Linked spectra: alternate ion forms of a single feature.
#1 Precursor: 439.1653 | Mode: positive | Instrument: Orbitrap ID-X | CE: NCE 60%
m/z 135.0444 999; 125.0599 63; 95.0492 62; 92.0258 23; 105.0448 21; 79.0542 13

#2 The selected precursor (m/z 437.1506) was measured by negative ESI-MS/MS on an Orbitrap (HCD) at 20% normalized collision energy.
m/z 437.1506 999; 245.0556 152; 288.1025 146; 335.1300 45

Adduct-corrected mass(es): 438.1580 from 439.1653 as [M+H]+; 438.1579 from 437.1506 as [M-H]-.
Q: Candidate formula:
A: C27H22N2O4
Q: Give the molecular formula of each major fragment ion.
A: from the [M+H]+ precursor, 135.0444 C8H7O2+; 95.0492 C6H7O+
Q: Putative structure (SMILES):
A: COc1ccc(C(=O)NN2C(=O)C3C4c5ccccc5C(C)(c5ccccc54)C3C2=O)cc1
